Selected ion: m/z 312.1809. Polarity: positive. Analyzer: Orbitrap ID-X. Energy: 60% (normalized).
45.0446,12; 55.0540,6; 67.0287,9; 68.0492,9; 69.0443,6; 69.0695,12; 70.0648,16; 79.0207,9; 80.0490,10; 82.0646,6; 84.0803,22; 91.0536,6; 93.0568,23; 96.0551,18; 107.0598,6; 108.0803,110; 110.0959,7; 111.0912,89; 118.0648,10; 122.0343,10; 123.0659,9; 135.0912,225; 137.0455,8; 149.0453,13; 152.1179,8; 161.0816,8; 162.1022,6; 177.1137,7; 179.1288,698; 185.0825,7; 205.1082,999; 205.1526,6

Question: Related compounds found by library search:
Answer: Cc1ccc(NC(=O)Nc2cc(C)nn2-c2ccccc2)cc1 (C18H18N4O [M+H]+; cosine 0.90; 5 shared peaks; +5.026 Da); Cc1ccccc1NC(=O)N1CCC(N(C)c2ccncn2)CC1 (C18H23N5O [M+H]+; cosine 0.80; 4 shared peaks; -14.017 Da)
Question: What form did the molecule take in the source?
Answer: [M+H]+
Question: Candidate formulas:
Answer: C16H25NO5 (+1.1 ppm), C17H29NS2 (-1.7 ppm), C14H27F2NO2S (+1.8 ppm), C17H21N5O (-3.2 ppm), C11H26ClN5O3 (+3.9 ppm); 10 CHNOPSFCl formulas within 5 ppm
Question: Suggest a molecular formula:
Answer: C17H21N5O
Question: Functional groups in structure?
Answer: urea, benzene ring, piperidine, pyrimidine
Question: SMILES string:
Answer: Cc1cccc(NC(=O)Nc2cc(N3CCCCC3)ncn2)c1
